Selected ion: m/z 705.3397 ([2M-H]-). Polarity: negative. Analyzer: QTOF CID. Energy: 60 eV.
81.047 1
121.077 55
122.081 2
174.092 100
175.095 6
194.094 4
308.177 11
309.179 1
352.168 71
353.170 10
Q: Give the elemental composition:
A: C20H23N3O3
Q: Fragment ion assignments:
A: 352.168 C20H22N3O3-, 308.177 C19H22N3O-, 194.094 C9H12N3O2-, 174.092 C11H12NO-, 121.077 C7H9N2-
Q: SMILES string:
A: Cn1cncc1C1CN(C(=O)C2CC(c3ccccc3)C2)CC1C(=O)O
Q: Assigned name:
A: (3RS,4RS)-4-(1-methyl-1H-imidazol-5-yl)-1-[(1s,3s)-3-phenylcyclobutanecarbonyl]pyrrolidine-3-carboxylic acid
